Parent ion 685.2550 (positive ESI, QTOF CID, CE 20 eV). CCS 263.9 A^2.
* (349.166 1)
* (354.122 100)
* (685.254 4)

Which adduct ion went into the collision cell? [2M+Na]+. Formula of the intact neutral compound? C20H17N3O2.
